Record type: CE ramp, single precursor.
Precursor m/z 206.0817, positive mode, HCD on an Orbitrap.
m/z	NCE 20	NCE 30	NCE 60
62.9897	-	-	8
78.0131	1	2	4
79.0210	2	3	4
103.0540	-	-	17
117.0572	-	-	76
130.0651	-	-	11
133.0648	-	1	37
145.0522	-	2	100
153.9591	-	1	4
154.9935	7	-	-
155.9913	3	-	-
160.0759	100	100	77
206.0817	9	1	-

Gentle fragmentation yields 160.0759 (C10H10NO+) as the main ion, while stronger fragmentation makes 145.0522 (C9H7NO+) the main ion.
Which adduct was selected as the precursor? [M+H]+
Give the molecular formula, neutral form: C11H11NO3
What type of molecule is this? Indolyl carboxylic acids and derivatives
NPClassifier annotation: Alkaloids > Tryptophan alkaloids > Simple indole alkaloids
Structural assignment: COc1ccc2[nH]cc(CC(=O)O)c2c1
Compound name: 5-Methoxyindole-3-acetic acid
